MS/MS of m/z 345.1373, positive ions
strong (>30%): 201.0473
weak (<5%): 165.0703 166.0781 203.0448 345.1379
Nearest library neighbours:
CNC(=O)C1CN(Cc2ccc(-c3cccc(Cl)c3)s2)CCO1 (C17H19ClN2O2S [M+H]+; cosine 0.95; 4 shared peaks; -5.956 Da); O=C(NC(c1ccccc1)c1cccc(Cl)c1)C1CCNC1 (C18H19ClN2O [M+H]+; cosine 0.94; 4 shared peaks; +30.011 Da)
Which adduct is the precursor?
[M+H]+
Anyone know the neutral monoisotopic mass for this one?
344.1292
From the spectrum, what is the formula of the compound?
C19H21ClN2O2
Name:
2-{4-[(2-chlorophenyl)(phenyl)methyl]piperazin-1-yl}acetic acid
Structure, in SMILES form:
O=C(O)CN1CCN(C(c2ccccc2)c2ccccc2Cl)CC1
MS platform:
Bruker timsTOF Pro 2
CE:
20 eV
CCS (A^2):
179.5
